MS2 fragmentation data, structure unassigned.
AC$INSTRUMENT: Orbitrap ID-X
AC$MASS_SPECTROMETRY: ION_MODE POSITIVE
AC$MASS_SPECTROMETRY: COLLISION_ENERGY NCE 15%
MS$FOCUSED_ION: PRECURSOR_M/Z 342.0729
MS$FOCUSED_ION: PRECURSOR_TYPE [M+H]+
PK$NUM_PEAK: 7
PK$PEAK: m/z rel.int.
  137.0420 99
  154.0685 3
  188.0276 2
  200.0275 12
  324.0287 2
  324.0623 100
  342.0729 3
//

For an [M+H]+ ion, the uncharged species has mass 342.0729 - 1.0073 = 341.0656 Da.
Formula: C16H17ClFNO2S, +1.1 ppm, RDBE 8 (one of 49 candidates at 5 ppm).
Reading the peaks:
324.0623 C16H16ClFNOS+, loss of water (H2O)
200.0275 C9H8ClFNO+, loss of C7H10OS
154.0685 C8H12NS+, loss of C8H6ClFO2
137.0420 C8H9S+, loss of C8H9ClFNO2
Compound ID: 2-(2-chloro-6-fluorophenyl)-N-{2-hydroxy-2-[(thiophen-3-yl)methyl]propyl}acetamide; molecular formula C16H17ClFNO2S; SMILES CC(O)(CNC(=O)Cc1c(F)cccc1Cl)Cc1ccsc1
